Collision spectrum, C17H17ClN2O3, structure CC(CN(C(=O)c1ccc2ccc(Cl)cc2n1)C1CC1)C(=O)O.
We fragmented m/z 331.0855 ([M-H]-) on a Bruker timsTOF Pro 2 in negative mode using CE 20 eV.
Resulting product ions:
162.0137/8;
192.0213/14;
245.0481/100;
246.0466/2;
259.0993/3;
331.0839/29
